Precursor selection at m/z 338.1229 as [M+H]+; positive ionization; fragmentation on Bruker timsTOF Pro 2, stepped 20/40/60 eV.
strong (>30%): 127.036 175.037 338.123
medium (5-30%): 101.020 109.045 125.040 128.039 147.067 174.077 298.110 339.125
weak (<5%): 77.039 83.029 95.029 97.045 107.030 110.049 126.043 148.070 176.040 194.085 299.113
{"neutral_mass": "337.1150", "formula": "C15H14F3N5O", "fragments": "175.037 C8H6F3O+; 147.067 C7H7N4+; 127.036 C7H5F2+; 125.040 C7H6FO+; 109.045 C7H6F+", "smiles": "Cc1nc(NCc2c(F)cccc2OC(F)F)c2cnn(C)c2n1"}
